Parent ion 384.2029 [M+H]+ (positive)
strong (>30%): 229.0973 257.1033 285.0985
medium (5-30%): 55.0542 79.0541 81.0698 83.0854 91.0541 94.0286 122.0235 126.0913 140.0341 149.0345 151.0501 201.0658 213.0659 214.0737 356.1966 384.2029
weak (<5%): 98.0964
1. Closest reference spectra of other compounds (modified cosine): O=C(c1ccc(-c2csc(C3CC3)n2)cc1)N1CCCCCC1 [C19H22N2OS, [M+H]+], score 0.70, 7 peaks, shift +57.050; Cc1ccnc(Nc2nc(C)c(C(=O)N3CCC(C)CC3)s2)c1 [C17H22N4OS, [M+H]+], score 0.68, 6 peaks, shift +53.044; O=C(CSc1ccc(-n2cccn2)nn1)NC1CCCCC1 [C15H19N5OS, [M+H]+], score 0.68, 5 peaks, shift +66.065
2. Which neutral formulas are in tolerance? C20H25N5O3 (-0.3 ppm), C12H27ClFN9O2 (-1.1 ppm), C17H31F2NO4S (+3.8 ppm), C20H28ClF2N3 (+4.3 ppm); 26 CHNOPSFCl formulas within 5 ppm
3. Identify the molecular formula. C20H25N5O3
4. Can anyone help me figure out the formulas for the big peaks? 285.0985 C14H13N4O3+, 257.1033 C13H13N4O2+, 126.0913 C7H12NO+, 81.0698 C6H9+, 55.0542 C4H7+
5. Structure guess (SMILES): CC1CCCN(C(=O)C(Cc2cn(-c3cncc(C(=O)O)c3)nn2)C2CC2)C1
6. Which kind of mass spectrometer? Orbitrap ID-X
7. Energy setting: merged NCE 20/30/60
